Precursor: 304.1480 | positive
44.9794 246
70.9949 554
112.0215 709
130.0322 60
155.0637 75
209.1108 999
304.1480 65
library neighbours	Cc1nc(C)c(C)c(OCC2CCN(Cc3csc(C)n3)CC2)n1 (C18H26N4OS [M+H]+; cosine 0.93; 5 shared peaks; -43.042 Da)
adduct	[M+H]+
formula	C16H21N3OS
rdbe	8
smiles	N1(Cc2csc(C)n2)CCCC(COc2ccncc2)C1
instrument	Orbitrap ID-X, MSn scans merged into one pseudo-MS2
collision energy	merged NCE 15/20/40/60
